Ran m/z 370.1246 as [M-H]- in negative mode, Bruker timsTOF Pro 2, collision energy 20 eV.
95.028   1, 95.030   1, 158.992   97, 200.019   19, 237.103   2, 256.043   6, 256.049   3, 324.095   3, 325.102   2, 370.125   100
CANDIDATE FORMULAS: C16H22FN3O4S (+1.0 ppm), C15H21N3O8 (-2.7 ppm), C9H22F4N5O4P (-7.2 ppm), C12H24ClFN5O3P (+7.9 ppm); 94 CHNOPSFCl formulas within 10 ppm
FORMULA: C16H22FN3O4S
SMILES: CCN(C)C(=O)CNC(=O)C1CCCN1S(=O)(=O)c1ccc(F)cc1
